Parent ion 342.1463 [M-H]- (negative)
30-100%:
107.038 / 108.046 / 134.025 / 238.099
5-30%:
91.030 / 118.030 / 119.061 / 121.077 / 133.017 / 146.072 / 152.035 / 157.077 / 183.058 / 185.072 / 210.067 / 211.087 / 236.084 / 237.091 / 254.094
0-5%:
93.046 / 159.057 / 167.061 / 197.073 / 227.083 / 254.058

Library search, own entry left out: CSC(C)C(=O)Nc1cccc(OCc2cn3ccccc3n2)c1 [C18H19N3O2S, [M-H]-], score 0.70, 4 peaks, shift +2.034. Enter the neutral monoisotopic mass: 343.1532. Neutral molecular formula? C18H21N3O4. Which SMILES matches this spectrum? CC(C)Oc1ccc(C(=O)O)cc1NC(=O)c1n[nH]c2c1CCCC2. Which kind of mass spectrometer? Bruker timsTOF Pro 2. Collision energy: 60 eV. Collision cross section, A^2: 186.5.
